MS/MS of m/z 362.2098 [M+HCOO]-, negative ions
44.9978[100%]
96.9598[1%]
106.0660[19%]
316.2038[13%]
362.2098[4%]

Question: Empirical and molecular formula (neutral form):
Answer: C18H27N3O2
Question: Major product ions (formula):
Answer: 316.2038 C18H26N3O2-; 106.0660 C7H8N-
Question: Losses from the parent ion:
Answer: CH2O2 (formic acid from the adduct) to 316.2038
Question: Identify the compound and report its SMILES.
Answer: Cc1cccc(NC(=O)NC2CCN(CC3CCOC3)CC2)c1
Question: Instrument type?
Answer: Orbitrap ID-X
Question: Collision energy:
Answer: merged NCE 15/20/60
